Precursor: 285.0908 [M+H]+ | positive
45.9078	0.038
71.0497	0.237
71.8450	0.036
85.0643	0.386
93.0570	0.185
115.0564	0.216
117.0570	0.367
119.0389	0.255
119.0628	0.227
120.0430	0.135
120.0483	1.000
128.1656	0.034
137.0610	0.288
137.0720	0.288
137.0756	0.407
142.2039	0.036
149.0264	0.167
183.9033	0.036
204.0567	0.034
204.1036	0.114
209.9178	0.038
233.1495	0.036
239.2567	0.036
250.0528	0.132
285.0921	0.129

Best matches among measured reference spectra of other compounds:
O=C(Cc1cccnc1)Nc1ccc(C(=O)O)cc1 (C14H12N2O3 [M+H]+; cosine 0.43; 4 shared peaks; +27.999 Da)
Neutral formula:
C12H16N2O4S
Main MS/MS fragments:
250.0528 C12H12NO3S+; 149.0264 C5H9O3S+; 137.0720 C7H9N2O+; 120.0483 C4H10NOS+; 119.0389 C4H9NOS+; 93.0570 C6H7N+; 85.0643 C5H9O+; 71.0497 C4H7O+
How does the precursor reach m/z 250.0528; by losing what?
H5NO
What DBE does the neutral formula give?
6
Annotated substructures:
amide, aniline nitrogen, sulfonamide, benzene ring
Connectivity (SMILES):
NC(=O)c1ccc(NS(=O)(=O)CC2CCCO2)cc1
Instrument:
Bruker timsTOF Pro 2
Which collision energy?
stepped 20/40/60 eV
